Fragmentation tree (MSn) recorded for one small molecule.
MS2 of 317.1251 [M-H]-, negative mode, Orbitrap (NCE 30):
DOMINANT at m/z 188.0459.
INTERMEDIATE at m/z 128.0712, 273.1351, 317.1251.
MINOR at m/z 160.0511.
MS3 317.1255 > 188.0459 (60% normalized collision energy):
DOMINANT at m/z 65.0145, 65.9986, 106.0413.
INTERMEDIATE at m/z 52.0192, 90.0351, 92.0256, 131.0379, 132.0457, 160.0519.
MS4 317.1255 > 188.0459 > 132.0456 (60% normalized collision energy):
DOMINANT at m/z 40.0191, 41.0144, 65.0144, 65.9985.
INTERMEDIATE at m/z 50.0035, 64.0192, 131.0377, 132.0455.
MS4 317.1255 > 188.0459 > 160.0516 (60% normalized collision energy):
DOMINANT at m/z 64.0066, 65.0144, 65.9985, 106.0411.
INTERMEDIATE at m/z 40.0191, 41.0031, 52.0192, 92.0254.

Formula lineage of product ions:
C15H17N4O4- -(C6H11NO2)-> C9H6N3O2- -(CN2O)-> C8H6NO-
C15H17N4O4- -(C6H11NO2)-> C9H6N3O2- -(CO)-> C8H6N3O-
Formula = C15H18N4O4
Smiles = C1CCN(C(=O)Cc2c(C)nc3cc[nH]n3c2=O)CC1C(=O)O
